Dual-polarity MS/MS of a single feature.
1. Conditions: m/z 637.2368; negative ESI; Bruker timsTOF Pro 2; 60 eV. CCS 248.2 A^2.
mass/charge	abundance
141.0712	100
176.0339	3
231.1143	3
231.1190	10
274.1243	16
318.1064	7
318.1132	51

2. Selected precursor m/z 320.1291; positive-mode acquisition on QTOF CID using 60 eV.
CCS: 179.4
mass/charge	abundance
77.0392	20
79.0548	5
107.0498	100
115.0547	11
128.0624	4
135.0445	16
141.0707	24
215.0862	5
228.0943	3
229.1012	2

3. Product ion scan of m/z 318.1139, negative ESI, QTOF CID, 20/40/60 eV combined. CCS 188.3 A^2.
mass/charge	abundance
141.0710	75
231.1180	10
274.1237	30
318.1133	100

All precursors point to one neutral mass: 319.1220 from 637.2368 as [2M-H]-, 319.1218 from 320.1291 as [M+H]+, 319.1212 from 318.1139 as [M-H]-.
Q: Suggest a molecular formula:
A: C20H17NO3
Q: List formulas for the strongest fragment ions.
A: from the [M+H]+ precursor, 141.0707 C11H9+; 135.0445 C8H7O2+; 107.0498 C7H7O+; 79.0548 C6H7+; 77.0392 C6H5+
Q: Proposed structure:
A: O=C(Cc1cccc2ccccc12)NCc1ccc(C(=O)O)cc1
Q: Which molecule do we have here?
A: 4-{[2-(naphthalen-1-yl)acetamido]methyl}benzoic acid
